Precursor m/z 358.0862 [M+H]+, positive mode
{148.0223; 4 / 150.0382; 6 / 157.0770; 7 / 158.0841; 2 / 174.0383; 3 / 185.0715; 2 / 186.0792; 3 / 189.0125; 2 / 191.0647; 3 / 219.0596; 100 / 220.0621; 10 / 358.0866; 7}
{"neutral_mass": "357.0783", "formula": "C17H15N3O4S", "rdbe": "12", "groups": "nitro, benzene ring, thiophene", "smiles": "Cc1ccc(-c2ccc(=O)n(CCOc3ccccc3[N+](=O)[O-])n2)s1", "instrument": "Bruker timsTOF Pro 2", "collision_energy": "20/40/60 eV combined", "ccs": "179.7"}
